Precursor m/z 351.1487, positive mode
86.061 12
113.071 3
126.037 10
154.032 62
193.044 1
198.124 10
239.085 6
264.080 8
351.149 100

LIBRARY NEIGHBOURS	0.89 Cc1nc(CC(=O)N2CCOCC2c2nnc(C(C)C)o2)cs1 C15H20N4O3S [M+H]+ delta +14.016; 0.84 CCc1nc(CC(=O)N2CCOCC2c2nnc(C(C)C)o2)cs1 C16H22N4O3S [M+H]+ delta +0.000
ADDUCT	[M+H]+
NEUTRAL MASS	350.1413
CANDIDATE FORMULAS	C16H22N4O3S (+0.5 ppm), C13H23ClF4N2O2 (+8.6 ppm), C10H22ClF3N6O2 (-8.7 ppm); 71 CHNOPSFCl formulas within 10 ppm
FORMULA	C16H22N4O3S
FRAGMENTS	239.085 C11H15N2O2S+; 198.124 C9H16N3O2+; 154.032 C7H8NOS+; 126.037 C6H8NS+; 86.061 C4H8NO+
SMILES	Cc1nc(CC(=O)N2CCOCC2c2nnc(C(C)C)o2)c(C)s1
INSTRUMENT	Bruker timsTOF Pro 2
COLLISION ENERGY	20 eV
CCS	181.4
